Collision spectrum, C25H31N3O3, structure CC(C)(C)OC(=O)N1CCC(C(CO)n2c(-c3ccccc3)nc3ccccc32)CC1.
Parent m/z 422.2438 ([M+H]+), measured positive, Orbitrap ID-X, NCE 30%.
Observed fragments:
tall: m/z 366.1807 [C21H24N3O3+]	195.0915 [C13H11N2+]	128.1067 [C7H14NO+]
medium: m/z 322.1912 [C20H24N3O+]
short: m/z 422.2446 [C25H32N3O3+]	366.1280
